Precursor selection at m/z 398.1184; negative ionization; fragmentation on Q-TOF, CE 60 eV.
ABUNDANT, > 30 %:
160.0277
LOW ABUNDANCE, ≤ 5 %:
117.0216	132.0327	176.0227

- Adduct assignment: [M-H]-
- Formula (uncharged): C20H21N3O4S
- Double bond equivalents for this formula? 12
- Proposed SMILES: c1cc(S(=O)(=O)N2CCCCC2c2ccc(C)cc2)cc2c(=O)[nH]c(=O)[nH]c12
